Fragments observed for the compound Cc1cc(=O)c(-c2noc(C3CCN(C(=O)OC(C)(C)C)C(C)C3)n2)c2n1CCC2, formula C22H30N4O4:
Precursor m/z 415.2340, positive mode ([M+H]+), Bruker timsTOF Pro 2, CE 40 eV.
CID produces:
* 126.092 -> 5 <C7H12NO+>;
* 190.098 -> 100 <C10H12N3O+>;
* 315.182 -> 69 <C17H23N4O2+>
CCS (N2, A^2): 210.9
